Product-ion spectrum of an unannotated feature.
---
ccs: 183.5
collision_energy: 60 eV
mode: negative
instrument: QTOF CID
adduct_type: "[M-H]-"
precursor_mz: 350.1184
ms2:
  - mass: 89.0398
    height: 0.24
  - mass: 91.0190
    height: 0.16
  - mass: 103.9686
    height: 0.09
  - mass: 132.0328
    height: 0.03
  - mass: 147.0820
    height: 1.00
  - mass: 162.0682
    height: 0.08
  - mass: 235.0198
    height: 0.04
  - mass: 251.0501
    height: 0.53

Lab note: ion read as [M-H]-, so M = 350.1184 + 1.0073 = 351.1257 Da.
Exam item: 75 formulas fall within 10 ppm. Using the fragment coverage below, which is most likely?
C16H21N3O4S +1.1 ppm, 100%
C14H23FNO6P +2.8 ppm, 100%
C14H26NO5PS -3.6 ppm, 100%
C11H22ClN7O2S +3.6 ppm, 100%
C15H26ClNO4S -4.1 ppm, 100%
Rather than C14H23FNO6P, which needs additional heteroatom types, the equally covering C16H21N3O4S is selected (+1.1 ppm, RDBE 8).
Sub-formulas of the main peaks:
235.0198 C10H7N2O3S-, loss of C6H13NO
147.0820 C10H11O-, loss of C6H9N3O3S
91.0190 C6H3O-, loss of C10H17N3O3S
89.0398 C7H5-, loss of C9H15N3O4S
Fragment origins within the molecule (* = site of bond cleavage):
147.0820 *c1cccc2c1OC(C)(C)C2
The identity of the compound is CC(C)Cc1nnc(NS(=O)(=O)c2cccc3c2OC(C)(C)C3)o1, formula C16H21N3O4S.
